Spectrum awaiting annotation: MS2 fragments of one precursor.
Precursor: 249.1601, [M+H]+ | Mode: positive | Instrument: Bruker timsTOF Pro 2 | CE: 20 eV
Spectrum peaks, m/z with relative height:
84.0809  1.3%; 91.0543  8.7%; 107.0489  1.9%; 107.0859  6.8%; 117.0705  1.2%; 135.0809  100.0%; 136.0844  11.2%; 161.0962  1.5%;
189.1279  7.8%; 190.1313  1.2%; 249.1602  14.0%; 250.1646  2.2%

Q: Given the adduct [M+H]+, what is the neutral mass? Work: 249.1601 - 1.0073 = 248.1528 Da.
Got 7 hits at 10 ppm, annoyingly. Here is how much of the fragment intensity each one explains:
C14H20N2O2 +1.4 ppm, 90%
C11H21FN2O3 -3.2 ppm, 10%
C9H21ClN6 +4.8 ppm, 70%
C7H17FN8O +7.6 ppm, 77%
Looks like C14H20N2O2 is the answer: fragments fit, +1.4 ppm, RDBE 6.
Top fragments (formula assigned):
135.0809 C9H11O+, loss of C5H10N2O
107.0859 C8H11+, loss of C6H10N2O2
91.0543 C7H7+, loss of C7H14N2O2; benzyl/tropylium
Cleaved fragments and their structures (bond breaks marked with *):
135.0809 *Cc1ccccc1OCC
91.0543 *Cc1ccccc1*
The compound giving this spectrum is 1-[(2-ethoxyphenyl)methyl]-3-(2-methylprop-2-en-1-yl)urea, C14H20N2O2, SMILES C=C(C)CNC(=O)NCc1ccccc1OCC.
